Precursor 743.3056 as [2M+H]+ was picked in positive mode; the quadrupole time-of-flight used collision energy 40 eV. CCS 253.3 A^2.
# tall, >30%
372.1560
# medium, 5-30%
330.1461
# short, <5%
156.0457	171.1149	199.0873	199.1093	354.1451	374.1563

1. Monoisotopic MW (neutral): 371.1481
2. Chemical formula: C19H21N3O5
3. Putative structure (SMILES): CC(=O)N(CC(=O)O)CC1CN(C(=O)c2ccc3ncccc3c2)CCO1
